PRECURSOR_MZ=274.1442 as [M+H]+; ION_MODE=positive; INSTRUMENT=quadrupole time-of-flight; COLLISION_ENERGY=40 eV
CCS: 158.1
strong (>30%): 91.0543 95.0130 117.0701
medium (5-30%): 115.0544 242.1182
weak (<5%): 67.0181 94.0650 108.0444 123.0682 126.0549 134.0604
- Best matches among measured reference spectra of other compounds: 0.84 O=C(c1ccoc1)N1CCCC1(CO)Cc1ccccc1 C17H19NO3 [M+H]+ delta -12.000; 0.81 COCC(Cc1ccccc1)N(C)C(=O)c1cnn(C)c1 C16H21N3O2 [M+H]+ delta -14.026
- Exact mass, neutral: 273.1365
- Formula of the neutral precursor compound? C16H19NO3
- In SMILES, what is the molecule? COCC(Cc1ccccc1)N(C)C(=O)c1ccoc1
